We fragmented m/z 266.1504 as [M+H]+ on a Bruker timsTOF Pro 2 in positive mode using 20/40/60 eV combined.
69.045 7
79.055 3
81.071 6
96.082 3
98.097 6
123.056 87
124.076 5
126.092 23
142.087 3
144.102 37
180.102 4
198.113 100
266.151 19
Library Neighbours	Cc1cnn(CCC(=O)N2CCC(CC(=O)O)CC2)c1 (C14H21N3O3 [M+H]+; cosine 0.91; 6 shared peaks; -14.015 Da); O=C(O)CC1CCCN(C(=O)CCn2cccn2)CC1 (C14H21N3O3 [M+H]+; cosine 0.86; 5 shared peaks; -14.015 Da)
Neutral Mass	265.1426
Formula	C13H19N3O3
Smiles	CC1CC(C(=O)O)CCN1C(=O)CCn1cccn1
